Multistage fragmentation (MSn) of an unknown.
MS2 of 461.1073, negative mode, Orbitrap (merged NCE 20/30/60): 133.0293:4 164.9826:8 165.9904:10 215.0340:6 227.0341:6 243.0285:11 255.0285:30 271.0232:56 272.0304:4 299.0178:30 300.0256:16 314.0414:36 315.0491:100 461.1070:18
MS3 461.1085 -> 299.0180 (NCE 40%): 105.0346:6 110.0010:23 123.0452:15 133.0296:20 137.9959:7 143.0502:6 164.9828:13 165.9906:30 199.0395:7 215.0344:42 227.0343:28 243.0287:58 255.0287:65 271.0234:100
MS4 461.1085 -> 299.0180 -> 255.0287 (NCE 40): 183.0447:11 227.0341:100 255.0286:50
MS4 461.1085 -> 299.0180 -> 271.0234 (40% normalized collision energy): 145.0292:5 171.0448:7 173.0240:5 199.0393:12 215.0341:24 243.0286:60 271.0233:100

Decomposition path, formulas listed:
C22H21O11- -(C7H14O4)-> C15H7O7- -(CO2)-> C14H7O5-
C22H21O11- -(C7H14O4)-> C15H7O7- -(CO)-> C14H7O6-
{"adduct": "[M-H]-", "formula": "C22H22O11", "smiles": "COc1cc(O)c2c(=O)c(OC3OC(C)C(O)C(O)C3O)c(-c3ccc(O)cc3)oc2c1O"}
